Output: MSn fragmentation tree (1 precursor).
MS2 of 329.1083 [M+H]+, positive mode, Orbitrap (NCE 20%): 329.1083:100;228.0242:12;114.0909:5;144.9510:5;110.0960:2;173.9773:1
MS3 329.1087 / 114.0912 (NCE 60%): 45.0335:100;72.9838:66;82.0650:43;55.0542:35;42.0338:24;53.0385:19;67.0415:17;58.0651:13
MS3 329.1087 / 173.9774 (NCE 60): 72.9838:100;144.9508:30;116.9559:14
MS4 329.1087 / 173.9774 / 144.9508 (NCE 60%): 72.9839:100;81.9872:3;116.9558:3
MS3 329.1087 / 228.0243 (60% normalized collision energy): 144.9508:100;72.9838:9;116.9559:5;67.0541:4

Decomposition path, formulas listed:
C15H22ClN2O2S+, minus C9H10ClNOS gives C6H12NO+
C15H22ClN2O2S+, minus C9H17NO gives C6H5ClNOS+, minus CH3N gives C5H2ClOS+
C15H22ClN2O2S+, minus C5H11NO gives C10H11ClNOS+
formula: C15H21ClN2O2S
smiles: COC1CCN(C2CCN(C(=O)c3ccc(Cl)s3)CC2)C1
